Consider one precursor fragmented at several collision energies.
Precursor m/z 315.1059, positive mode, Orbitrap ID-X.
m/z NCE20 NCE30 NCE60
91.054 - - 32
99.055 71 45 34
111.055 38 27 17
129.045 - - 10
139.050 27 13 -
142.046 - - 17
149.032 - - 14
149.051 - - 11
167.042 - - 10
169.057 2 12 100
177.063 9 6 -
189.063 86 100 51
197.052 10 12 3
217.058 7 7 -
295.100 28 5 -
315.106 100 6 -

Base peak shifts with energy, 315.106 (C13H14F3N4O2+) first, then 169.057 (C8H7F2N2+) at the top of the ramp.
1. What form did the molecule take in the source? [M+H]+
2. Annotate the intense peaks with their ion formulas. 295.100 C13H13F2N4O2+; 197.052 C9H7F2N2O+; 189.063 C8H8F3N2+; 169.057 C8H7F2N2+; 149.051 C8H6FN2+; 149.032 C5H4F3N2+; 142.046 C7H6F2N+; 139.050 C6H7N2O2+
3. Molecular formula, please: C13H13F3N4O2
4. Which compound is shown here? 2-[5-cyclopropyl-3-(trifluoromethyl)-1H-pyrazol-1-yl]-N-(5-methyl-3-isoxazolyl)acetamide
5. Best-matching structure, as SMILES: o1nc(NC(=O)Cn2nc(C(F)(F)F)cc2C2CC2)cc1C
